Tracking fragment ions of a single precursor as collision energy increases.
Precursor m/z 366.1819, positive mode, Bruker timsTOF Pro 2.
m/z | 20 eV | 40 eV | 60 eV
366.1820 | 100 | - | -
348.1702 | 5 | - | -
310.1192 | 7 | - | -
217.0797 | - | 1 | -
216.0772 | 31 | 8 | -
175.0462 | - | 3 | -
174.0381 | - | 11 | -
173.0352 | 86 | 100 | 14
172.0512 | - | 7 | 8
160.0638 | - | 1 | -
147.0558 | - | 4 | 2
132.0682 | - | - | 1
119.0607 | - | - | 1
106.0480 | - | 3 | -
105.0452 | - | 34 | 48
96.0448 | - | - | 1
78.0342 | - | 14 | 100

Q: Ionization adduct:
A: [M+H]+
Q: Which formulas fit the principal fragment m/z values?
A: 216.0772 C11H10N3O2+, 173.0352 C9H5N2O2+
Q: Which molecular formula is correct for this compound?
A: C21H23N3O3
Q: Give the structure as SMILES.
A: CC(C)(C)c1ccc(OCCNC(=O)c2cnc3ccccn3c2=O)cc1
Q: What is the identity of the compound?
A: N-[2-(4-tert-butylphenoxy)ethyl]-4-oxo-4H-pyrido[1,2-a]pyrimidine-3-carboxamide
